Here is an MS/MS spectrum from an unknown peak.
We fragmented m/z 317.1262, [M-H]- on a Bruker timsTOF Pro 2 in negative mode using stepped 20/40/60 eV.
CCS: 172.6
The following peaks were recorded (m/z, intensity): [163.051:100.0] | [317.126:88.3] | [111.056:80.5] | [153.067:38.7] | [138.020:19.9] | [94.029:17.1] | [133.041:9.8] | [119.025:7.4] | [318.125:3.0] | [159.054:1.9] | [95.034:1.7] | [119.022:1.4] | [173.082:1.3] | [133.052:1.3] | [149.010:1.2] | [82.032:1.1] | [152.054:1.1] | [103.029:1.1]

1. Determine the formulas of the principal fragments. 163.051 C8H7N2O2-, 153.067 C7H9N2O2-, 133.041 C7H5N2O-, 111.056 C5H7N2O-, 94.029 C5H4NO-
2. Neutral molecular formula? C15H18N4O4
3. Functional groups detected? amide, phenol, pyridine, morpholine
4. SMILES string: CC(C)c1nnc(C2CN(C(=O)c3ncccc3O)CCO2)o1
